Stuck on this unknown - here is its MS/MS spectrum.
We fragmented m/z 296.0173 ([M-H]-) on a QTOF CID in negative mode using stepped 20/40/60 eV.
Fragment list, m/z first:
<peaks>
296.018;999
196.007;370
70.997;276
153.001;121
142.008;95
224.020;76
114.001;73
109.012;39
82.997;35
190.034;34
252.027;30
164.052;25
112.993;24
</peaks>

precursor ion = C11H10N3O3S2-
fragments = 196.007 C8H6NO3S-; 153.001 C7H5O2S-; 142.008 C4H4N3OS-; 109.012 C6H5S-; 82.997 C4H3S-
formula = C11H11N3O3S2
smiles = Cc1nnsc1C(=O)NC(CC(=O)O)c1cccs1
